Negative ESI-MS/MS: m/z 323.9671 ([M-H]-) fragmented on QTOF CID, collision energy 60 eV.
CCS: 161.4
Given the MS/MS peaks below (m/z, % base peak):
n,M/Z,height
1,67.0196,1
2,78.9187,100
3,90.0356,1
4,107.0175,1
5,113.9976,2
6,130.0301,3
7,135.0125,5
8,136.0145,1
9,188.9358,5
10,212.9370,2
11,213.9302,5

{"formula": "C13H9BrFNO3", "smiles": "O=C(NC1COc2cc(F)c(Br)cc21)c1ccoc1"}
